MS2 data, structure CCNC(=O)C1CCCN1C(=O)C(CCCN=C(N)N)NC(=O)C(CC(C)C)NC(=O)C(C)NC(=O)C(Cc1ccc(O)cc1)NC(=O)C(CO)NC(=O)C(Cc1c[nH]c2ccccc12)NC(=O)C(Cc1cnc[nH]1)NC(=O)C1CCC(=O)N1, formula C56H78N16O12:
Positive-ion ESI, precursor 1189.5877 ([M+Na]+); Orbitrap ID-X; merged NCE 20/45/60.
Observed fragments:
big peaks (over 30%):
70.065 [C4H8N+]	130.065 [C9H8N+]	136.075 [C8H10NO+]	143.118 [C7H15N2O+]	159.091 [C10H11N2+]	112.087
mid-size peaks (5 to 30%):
86.096 [C5H12N+]	91.054 [C7H7+]
